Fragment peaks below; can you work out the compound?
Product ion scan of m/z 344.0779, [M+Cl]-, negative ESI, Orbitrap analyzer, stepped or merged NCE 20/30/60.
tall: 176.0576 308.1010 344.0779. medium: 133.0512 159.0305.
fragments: 308.1010 C12H14N5O5-, 176.0576 C7H6N5O-, 133.0512 C5H9O4-
formula: C12H15N5O5
rdbe: 8
class: Pyrrolopyrimidine nucleosides and nucleotides
np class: Carbohydrates / Nucleosides / Purine nucleos(t)ides
name: sangivamycin
smiles: NC(=O)c1cn(C2OC(CO)C(O)C2O)c2ncnc(N)c12
reported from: Streptomyces sparsogenes
